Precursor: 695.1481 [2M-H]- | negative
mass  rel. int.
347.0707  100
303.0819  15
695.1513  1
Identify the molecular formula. C16H16N2O5S
Which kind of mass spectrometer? Bruker timsTOF Pro 2
CE: 20 eV
Collision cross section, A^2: 239.6
